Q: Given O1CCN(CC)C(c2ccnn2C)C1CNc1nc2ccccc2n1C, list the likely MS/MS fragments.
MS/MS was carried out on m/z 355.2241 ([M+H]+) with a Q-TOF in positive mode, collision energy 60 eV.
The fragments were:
92.0503	9	C6H6N+
95.0607	5	C5H7N2+
96.0686	5	C5H8N2+
98.0605	9	C5H8NO+
104.0497	3	C7H6N+
118.0530	5	C7H6N2+
119.0606	37	C7H7N2+
125.0716	22	C6H9N2O+
126.0922	19	C7H12NO+
131.0607	19	C8H7N2+
132.0686	41	C8H8N2+
145.0634	2
146.0723	3	C8H8N3+
148.0868	2	C8H10N3+
160.0873	100	C9H10N3+
